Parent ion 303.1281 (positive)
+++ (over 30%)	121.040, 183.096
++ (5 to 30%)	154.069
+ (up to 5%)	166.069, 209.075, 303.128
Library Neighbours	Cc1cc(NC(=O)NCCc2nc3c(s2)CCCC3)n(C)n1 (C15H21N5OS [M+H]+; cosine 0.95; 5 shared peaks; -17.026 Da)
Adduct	[M+H]+
Formula	C15H18N4OS
Groups	urea; pyridine; thiazole
Smiles	O=C(NCCc1nc2c(s1)CCCC2)Nc1cccnc1
Instrument	Bruker timsTOF Pro 2
Collision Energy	20 eV
Ccs	174.3
